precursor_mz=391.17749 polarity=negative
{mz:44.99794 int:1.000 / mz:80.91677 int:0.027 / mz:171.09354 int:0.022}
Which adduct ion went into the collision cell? [M+HCOO]-. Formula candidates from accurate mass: C21H22N4O (-0.2 ppm), C10H27FN6O4S (-1.6 ppm), C18H28F2O2S (+4.3 ppm); 24 CHNOPSFCl formulas within 5 ppm. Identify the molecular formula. C21H22N4O. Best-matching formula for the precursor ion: C22H23N4O3-. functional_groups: amide, benzene ring. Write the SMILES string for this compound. CCC(C(=O)N1CC(n2cc(-c3ccccc3)nn2)C1)c1ccccc1. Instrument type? Orbitrap ID-X. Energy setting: NCE 20.
